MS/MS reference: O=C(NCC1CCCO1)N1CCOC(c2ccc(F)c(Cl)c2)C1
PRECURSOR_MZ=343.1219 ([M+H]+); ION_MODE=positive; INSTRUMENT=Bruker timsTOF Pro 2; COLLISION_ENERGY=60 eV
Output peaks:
peaks = [(102.047,31),(134.053,31),(135.049,38),(136.056,54),(137.065,87),(143.006,100),(146.054,41),(148.056,94),(161.064,38),(162.071,36),(171.025,42),(180.003,52)]
CCS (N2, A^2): 181.6
